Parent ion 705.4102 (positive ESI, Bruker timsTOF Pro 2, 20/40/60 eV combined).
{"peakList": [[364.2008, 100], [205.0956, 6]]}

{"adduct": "[2M+Na]+", "formula": "C20H27N3O2", "precursor_ion": "C40H54N6NaO4+", "smiles": "C1CCCN(C(=O)CCNC(=O)N(CC#C)Cc2ccc(C)cc2)C1"}
